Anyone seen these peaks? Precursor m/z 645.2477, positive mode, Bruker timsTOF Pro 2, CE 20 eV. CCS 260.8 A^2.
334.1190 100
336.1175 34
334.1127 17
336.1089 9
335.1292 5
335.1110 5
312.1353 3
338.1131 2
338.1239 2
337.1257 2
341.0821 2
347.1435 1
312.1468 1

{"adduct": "[2M+Na]+", "formula": "C16H22ClNO3"}
